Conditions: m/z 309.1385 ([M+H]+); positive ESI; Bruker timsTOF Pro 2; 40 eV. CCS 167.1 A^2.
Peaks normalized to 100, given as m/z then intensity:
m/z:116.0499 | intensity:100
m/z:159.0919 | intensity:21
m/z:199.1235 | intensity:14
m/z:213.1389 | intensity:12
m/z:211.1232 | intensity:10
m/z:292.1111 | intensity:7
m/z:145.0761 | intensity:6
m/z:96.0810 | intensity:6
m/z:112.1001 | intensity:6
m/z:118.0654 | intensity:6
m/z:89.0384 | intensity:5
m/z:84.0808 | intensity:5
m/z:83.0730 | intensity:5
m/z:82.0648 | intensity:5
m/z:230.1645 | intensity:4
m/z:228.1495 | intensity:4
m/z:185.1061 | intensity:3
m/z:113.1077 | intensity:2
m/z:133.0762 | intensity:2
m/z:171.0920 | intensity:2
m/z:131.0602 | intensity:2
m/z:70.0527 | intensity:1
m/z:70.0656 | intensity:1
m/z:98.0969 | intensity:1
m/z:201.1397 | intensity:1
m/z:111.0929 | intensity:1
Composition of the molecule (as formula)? C14H20N4O2S. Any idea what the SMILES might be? N#Cc1ccccc1CN1CCCC(CNS(N)(=O)=O)C1. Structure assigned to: N-({1-[(2-cyanophenyl)methyl]piperidin-3-yl}methyl)aminosulfonamide.
